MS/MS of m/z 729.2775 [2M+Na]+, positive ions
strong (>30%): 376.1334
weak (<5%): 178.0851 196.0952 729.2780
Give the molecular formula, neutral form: C18H21F2NO4. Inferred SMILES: O=C(O)CCN(CC1CCCO1)C(=O)C1CC1c1cccc(F)c1F. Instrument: Bruker timsTOF Pro 2. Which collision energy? stepped 20/40/60 eV. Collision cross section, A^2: 251.3.
